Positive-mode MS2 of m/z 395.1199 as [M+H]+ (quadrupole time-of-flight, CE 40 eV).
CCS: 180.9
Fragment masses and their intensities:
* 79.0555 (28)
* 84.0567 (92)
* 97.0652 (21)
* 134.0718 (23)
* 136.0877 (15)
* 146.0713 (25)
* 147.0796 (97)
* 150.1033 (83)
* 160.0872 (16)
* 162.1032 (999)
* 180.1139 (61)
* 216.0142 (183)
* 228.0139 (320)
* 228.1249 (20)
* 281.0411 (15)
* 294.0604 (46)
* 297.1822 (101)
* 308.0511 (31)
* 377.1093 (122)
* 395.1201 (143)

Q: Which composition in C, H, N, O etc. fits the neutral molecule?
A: C16H23BrN6O
Q: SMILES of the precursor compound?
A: CC(C)c1ncc(Br)c(NCC2CC(c3nncn3C)CC2O)n1
